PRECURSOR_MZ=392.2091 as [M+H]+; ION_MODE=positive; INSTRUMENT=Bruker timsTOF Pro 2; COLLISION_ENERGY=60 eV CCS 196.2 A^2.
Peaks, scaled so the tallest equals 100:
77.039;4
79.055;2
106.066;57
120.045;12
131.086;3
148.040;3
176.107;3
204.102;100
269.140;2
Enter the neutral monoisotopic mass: 391.2008. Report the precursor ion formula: C22H26N5O2+. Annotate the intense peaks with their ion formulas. 204.102 C12H14NO2+; 176.107 C11H14NO+; 148.040 C8H6NO2+; 120.045 C7H6NO+; 106.066 C7H8N+; 77.039 C6H5+. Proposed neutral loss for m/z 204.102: C10H12N4. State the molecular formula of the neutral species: C22H25N5O2. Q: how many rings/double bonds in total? 13. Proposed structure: CC1(C)CCc2[nH]c(=O)c(C(=O)Nc3ccn(CCc4ccncc4)n3)cc2C1.
